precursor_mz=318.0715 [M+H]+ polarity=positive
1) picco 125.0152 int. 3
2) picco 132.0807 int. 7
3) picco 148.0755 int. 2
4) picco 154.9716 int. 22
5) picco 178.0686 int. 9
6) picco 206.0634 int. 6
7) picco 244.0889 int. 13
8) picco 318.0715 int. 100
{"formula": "C17H16ClNOS", "diagnostic_ions": "125.0152 = chlorobenzyl", "smiles": "Cc1cc(C)cc(N2C(=O)CSC2c2ccccc2Cl)c1", "instrument": "Orbitrap ID-X", "collision_energy": "NCE 20%"}
